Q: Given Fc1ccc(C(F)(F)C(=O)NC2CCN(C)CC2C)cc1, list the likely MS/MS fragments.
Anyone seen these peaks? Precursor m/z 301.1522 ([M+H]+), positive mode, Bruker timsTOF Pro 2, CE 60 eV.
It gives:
M/Z	relative abundance
69.0700	447
70.0652	267
79.0542	237
81.0698	286
82.0650	869
83.0725	467
84.0809	999
93.0572	250
94.0643	316
96.0809	439
97.0887	326
107.0729	665
108.0797	391
110.0962	392
112.1122	625
122.0964	185
123.0916	183
124.0994	271
139.1228	581
145.0264	325
